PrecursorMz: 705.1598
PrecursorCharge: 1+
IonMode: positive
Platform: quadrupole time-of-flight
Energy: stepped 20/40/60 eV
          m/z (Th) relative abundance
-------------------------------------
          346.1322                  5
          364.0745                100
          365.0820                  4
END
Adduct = [2M+Na]+
Formula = C14H16FN3O4S
